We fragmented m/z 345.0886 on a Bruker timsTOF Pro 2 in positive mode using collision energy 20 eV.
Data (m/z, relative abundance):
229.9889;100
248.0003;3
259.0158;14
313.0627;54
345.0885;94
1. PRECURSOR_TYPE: [M+H]+
2. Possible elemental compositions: C15H15F3N2O2S (+2.0 ppm), C11H22FN2O3PS2 (+5.7 ppm), C17H13F5O2 (-6.5 ppm), C11H18ClFN2O7 (+7.8 ppm); 112 CHNOPSFCl formulas within 10 ppm
3. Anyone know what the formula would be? C15H15F3N2O2S
4. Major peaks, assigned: 313.0627 C14H12F3N2OS+; 259.0158 C10H6F3N2OS+; 229.9889 C9H3F3NOS+
5. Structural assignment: COC1CCCN(C(=O)c2cccc3sc(C(F)(F)F)nc23)C1
